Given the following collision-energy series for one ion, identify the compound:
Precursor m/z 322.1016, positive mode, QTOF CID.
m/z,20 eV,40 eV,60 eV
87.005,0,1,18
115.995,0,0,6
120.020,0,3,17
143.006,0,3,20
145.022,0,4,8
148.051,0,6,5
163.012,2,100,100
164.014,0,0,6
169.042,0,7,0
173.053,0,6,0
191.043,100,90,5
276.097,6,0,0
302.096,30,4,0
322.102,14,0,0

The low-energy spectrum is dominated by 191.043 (C7H6F3N2O+), the high-energy spectrum by 163.012 (C5H2F3N2O+).
Question: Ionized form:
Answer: [M+H]+
Question: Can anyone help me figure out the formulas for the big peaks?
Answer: 302.096 C12H14F2N3O4+, 191.043 C7H6F3N2O+, 163.012 C5H2F3N2O+
Question: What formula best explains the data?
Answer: C12H14F3N3O4
Question: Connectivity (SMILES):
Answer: CCn1ncc(C(=O)N2CCOC(C(=O)O)C2)c1C(F)(F)F
